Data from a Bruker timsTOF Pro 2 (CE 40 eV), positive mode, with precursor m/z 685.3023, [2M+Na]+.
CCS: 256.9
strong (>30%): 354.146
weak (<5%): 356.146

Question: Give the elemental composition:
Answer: C14H25N3O4S
Question: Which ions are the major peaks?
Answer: 354.146 C14H25N3NaO4S+
